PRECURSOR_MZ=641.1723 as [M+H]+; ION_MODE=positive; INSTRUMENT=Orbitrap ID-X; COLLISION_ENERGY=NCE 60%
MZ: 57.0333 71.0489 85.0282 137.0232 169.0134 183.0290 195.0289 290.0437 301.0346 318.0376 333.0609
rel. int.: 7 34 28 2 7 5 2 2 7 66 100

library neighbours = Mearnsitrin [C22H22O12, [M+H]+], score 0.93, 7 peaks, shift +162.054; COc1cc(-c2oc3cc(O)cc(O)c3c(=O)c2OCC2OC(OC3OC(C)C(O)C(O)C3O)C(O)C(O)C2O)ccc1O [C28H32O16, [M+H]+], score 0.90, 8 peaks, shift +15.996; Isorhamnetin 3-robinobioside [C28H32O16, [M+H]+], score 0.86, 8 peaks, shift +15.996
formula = C28H32O17
precursor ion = C28H33O17+
fragments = 333.0609 C16H13O8+; 301.0346 C15H9O7+; 85.0282 C4H5O2+; 71.0489 C4H7O+; 57.0333 C3H5O+
class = Phenylpropanoids and polyketides > Flavonoids > Flavonoid glycosides
groups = phenol, alcohol, methoxy, glycoside, benzene ring
smiles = C1(Oc2c(OC)cc(O)c3c(=O)c(OC4OC(C)C(O)C(O)C4O)c(-c4ccc(O)c(O)c4)oc23)OC(CO)C(O)C(O)C1O
